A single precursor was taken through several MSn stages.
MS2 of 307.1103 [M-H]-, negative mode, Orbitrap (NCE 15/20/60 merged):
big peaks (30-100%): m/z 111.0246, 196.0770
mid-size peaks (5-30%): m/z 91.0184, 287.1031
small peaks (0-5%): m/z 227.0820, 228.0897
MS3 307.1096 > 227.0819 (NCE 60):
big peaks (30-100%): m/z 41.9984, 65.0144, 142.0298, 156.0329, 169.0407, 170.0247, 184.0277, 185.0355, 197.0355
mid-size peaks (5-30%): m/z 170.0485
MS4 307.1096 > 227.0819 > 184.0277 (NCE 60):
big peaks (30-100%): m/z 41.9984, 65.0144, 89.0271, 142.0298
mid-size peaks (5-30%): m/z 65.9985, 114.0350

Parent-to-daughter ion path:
C15H16FN2O4- -(C2H5FO2)-> C13H11N2O2- -(C3H7)-> C10H4N2O2-
Formula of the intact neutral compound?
C15H17FN2O4
Annotation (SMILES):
CCCN(C(=O)c1c(O)cccc1F)C1CC(=O)N(C)C1=O
